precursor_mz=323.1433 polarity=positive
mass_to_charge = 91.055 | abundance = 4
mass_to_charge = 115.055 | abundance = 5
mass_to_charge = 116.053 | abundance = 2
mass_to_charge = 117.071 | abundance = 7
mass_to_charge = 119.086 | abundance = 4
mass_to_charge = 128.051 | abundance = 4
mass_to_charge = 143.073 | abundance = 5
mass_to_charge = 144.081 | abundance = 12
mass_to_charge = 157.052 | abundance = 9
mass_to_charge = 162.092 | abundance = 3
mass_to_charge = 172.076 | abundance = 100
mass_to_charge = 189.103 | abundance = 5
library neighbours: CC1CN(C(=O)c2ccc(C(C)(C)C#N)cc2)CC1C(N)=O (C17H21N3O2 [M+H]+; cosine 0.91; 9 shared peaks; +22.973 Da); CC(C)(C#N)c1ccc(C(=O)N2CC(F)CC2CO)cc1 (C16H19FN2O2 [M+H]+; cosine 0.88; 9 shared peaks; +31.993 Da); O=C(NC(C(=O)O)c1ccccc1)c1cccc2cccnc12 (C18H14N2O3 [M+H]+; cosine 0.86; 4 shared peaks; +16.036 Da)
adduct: [M+H]+
candidate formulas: C16H22N2O3S (+2.8 ppm), C14H24FO5P (+4.6 ppm), C13H26N2O3S2 (-7.6 ppm); 45 CHNOPSFCl formulas within 10 ppm
formula: C16H22N2O3S
smiles: CC(C)(CS(C)(=O)=O)NC(=O)c1ccc(C(C)(C)C#N)cc1
name: 4-(1-cyano-1-methylethyl)-N-(1-methanesulfonyl-2-methylpropan-2-yl)benzamide
instrument: Bruker timsTOF Pro 2
collision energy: 40 eV
ccs: 184.0
